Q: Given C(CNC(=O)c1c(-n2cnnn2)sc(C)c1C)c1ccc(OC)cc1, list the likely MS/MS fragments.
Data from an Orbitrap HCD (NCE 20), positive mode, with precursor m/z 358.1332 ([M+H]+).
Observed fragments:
above 30% of base peak | 135.080 179.028
5-30% | 152.107 153.048 154.032 313.101 330.128
below 5% | 105.070 128.053
